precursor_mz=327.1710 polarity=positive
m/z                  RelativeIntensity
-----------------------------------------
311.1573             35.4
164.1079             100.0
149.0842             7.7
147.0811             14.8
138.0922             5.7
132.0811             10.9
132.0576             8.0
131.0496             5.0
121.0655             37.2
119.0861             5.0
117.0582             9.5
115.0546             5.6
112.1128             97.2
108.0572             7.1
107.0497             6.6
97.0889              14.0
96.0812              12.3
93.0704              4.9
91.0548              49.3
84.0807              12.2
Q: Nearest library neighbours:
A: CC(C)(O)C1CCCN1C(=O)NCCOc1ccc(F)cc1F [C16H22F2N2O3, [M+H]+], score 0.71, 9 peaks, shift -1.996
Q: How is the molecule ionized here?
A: [M+H]+
Q: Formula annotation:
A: C19H22N2O3
Q: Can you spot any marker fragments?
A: 91.0548 = benzyl/tropylium
Q: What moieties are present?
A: phenol; methoxy; urea; benzene ring
Q: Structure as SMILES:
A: COc1ccccc1C1CC1NC(=O)NCCc1cccc(O)c1
Q: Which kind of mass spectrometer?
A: Bruker timsTOF Pro 2
Q: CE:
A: 20/40/60 eV combined
Q: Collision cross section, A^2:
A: 175.5
